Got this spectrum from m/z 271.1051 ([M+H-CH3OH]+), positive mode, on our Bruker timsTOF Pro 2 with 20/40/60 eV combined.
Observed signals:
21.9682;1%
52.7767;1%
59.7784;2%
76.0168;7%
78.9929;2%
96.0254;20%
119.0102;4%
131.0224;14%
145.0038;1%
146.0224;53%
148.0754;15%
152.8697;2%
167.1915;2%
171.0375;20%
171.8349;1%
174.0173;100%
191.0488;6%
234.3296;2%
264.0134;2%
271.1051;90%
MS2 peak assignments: 174.0173 C7H3F3NO+; 171.0375 C7H5F2N2O+; 146.0224 C6H3F3N+. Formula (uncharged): C14H17F3N2O2. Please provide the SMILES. COC1CCCC(NC(=O)c2cccnc2C(F)(F)F)C1. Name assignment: N-(3-methoxycyclohexyl)-2-(trifluoromethyl)pyridine-3-carboxamide.
